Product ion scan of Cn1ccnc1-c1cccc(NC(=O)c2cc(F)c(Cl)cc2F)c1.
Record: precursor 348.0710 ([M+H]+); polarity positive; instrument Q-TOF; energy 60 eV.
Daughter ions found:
> 119.061 240;
> 133.053 74;
> 145.077 1000;
> 146.084 716;
> 146.982 343 [C6H2ClF2+];
> 156.069 121;
> 157.076 104 [C10H9N2+];
> 172.088 559;
> 173.095 364;
> 174.976 775 [C7H2ClF2O+];
> 175.087 92;
> 200.083 89 [C11H10N3O+]
CCS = 181.5
